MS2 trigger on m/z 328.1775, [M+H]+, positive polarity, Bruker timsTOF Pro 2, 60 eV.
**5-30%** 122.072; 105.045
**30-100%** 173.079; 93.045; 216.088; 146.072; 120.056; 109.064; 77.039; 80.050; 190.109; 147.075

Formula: C17H21N5O2
Smiles: Cc1ccc(-n2nc(C)cc2NC(=O)C2CCOC2C2CC2)nn1
Name: rac-(2R,3S)-2-cyclopropyl-N-[3-methyl-1-(6-methylpyridazin-3-yl)-1H-pyrazol-5-yl]oxolane-3-carboxamide
